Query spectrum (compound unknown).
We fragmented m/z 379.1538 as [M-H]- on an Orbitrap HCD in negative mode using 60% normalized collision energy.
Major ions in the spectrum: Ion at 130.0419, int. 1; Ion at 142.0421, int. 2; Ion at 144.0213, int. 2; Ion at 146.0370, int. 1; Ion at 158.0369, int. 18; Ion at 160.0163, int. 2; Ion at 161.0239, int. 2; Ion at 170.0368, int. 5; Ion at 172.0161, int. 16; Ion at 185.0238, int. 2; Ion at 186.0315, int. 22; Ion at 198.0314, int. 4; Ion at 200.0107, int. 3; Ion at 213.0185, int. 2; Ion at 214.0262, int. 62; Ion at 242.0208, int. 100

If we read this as [M-H]-, the neutral should be 379.1538 + 1.0073 = 380.1611 Da.
Against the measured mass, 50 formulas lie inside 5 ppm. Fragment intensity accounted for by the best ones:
C16H27ClF2N4S -0.6 ppm, 89%
C17H25N4O4P -0.7 ppm, 100%
C21H26F2O2S -2.8 ppm, 100%
C12H28F3N4O2PS -3.1 ppm, 97%
C23H24O5 -3.4 ppm, 100%
Equal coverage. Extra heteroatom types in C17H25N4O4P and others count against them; C23H24O5 stands (-3.4 ppm, RDBE 12).
Assign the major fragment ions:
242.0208 C13H6O5-, loss of C10H17
214.0262 C12H6O4-, loss of C11H17O
198.0314 C12H6O3-, loss of C11H17O2
The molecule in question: 7-[(2E)-3,7-dimethylocta-2,6-dienoxy]-1,3-dihydroxyxanthen-9-one (C23H24O5), SMILES c1cc(OCC=C(C)CCC=C(C)C)cc2c(=O)c3c(O)cc(O)cc3oc12.
How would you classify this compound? Benzopyrans / 1-benzopyrans
Which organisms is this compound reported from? Cratoxylum cochinchinense
